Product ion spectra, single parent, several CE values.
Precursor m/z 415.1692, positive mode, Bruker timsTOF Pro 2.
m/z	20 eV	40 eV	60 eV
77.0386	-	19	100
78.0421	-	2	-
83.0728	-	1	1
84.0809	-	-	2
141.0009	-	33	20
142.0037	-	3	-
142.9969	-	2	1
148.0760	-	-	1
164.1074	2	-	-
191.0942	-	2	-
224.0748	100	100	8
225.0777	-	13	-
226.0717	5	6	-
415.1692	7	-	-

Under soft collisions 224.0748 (C11H14NO2S+) leads; under hard collisions 77.0386 (C6H5+) leads.
Adduct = [M+H]+
Fragments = 224.0748 C11H14NO2S+; 141.0009 C6H5O2S+; 77.0386 C6H5+
Formula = C22H26N2O4S
Smiles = COc1ccc2c(c1)CCCN2C(=O)C1CCCCN1S(=O)(=O)c1ccccc1
Name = 1-[1-(benzenesulfonyl)piperidine-2-carbonyl]-6-methoxy-1,2,3,4-tetrahydroquinoline
